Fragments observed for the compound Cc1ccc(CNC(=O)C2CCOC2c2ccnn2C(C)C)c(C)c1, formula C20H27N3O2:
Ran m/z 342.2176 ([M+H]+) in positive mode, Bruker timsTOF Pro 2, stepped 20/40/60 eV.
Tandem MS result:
77.039 ... 2 [C6H5+]; 81.045 ... 3 [C4H5N2+]; 91.055 ... 10 [C7H7+]; 94.066 ... 3 [C6H8N+]; 103.055 ... 2 [C8H7+]; 104.061 ... 3; 117.071 ... 4 [C9H9+]; 119.086 ... 100 [C9H11+]; 121.077 ... 18 [C7H9N2+]; 139.088 ... 12 [C7H11N2O+]; 165.067 ... 3 [C8H9N2O2+]; 300.172 ... 7 [C17H22N3O2+]; 342.218 ... 57 [C20H28N3O2+]
